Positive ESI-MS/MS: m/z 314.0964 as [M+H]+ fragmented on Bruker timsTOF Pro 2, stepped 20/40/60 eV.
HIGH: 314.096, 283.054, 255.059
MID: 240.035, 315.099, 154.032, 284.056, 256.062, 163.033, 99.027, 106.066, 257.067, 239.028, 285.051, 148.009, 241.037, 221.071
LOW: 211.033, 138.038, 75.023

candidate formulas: C24H11N (-0.1 ppm), C16H15N3O2S (+2.0 ppm), C13H13F6NO (-3.2 ppm), C10H17ClF5NO2 (+7.4 ppm), C16H12FN3O3 (+9.1 ppm); 52 CHNOPSFCl formulas within 10 ppm
formula: C16H15N3O2S
name: 3-({6-ethylthieno[2,3-d]pyrimidin-4-yl}oxy)-N-methylbenzamide
smiles: CCc1cc2c(Oc3cccc(C(=O)NC)c3)ncnc2s1
